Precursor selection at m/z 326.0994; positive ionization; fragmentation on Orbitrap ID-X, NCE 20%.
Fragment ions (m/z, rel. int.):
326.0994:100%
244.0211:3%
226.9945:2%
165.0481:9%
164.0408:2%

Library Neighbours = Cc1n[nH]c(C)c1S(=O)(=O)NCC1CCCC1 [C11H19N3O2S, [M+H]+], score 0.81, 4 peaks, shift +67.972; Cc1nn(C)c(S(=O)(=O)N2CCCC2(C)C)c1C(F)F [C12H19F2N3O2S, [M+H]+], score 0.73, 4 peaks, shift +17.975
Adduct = [M+H]+
Neutral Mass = 325.0919
Formula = C14H19N3O2S2
Fragments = 244.0211 C8H10N3O2S2+; 165.0481 C8H9N2S+
Smiles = Cn1nccc1-c1csc(S(=O)(=O)NC2CCCCC2)c1
Name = N-CYCLOHEXYL-4-(1-METHYL-1H-PYRAZOL-5-YL)THIOPHENE-2-SULFONAMIDE
